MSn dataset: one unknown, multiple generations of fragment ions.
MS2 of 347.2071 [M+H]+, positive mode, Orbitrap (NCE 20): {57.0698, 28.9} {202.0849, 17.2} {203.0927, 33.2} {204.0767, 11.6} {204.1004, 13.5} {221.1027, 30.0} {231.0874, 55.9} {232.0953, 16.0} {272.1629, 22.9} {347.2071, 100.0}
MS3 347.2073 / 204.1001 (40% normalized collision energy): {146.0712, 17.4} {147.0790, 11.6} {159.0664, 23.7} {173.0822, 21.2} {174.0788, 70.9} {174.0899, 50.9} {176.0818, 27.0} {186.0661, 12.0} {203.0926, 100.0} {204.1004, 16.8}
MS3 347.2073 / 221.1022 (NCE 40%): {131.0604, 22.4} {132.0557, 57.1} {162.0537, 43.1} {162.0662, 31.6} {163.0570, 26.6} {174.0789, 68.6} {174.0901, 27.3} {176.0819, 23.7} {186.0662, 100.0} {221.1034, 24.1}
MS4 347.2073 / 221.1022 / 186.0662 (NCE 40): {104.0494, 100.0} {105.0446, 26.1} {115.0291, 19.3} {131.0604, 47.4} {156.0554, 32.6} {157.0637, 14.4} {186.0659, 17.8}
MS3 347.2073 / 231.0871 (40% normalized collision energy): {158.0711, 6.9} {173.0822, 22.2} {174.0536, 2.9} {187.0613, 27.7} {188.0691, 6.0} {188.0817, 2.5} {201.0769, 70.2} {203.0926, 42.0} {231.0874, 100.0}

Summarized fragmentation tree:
C18H27N4O3+, minus C8H15O2 gives C10H12N4O+
C18H27N4O3+, minus C8H14O gives C10H13N4O2+, minus H5NO gives C10H8N3O+
C18H27N4O3+, minus C7H16O gives C11H11N4O2+
- What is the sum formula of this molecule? C18H26N4O3
- SMILES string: C(C)C(CCCC)C(=O)Nc1ccc(N2CCOCC2)c2nonc12
